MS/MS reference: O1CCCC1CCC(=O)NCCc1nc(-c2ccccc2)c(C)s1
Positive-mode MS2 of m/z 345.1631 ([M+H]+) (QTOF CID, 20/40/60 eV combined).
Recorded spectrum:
115.0548	7
127.0759	14
134.0190	13
149.0425	9
190.0693	10
202.0691	100
219.0954	10
345.1636	45
CCS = 183.3
